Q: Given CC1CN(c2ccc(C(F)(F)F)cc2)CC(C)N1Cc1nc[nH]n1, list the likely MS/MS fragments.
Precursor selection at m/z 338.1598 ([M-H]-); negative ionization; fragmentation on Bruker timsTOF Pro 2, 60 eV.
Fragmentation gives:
Mass      rel_int   ion
-----------------------------
81.0338   100       C3H3N3-
82.0412   11        C3H4N3-
145.0266  10        C7H4F3-
94.0418   6         C4H4N3-
160.0559  5         C10H7FN-
180.0627  5         C10H8F2N-
154.0469  5         C8H6F2N-
160.0371  4         C7H5F3N-
